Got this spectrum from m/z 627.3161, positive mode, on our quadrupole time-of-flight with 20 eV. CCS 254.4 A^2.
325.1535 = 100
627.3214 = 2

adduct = [2M+Na]+
neutral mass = 302.1630
formula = C17H22N2O3
